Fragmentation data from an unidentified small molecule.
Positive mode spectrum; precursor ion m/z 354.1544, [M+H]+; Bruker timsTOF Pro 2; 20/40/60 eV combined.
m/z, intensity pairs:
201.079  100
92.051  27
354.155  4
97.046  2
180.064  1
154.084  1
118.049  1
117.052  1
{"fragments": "201.079 C10H9N4O+", "formula": "C16H18F3N5O", "smiles": "O=C(Nc1ccnn1Cc1ccccn1)N1CCC(C(F)(F)F)CC1"}
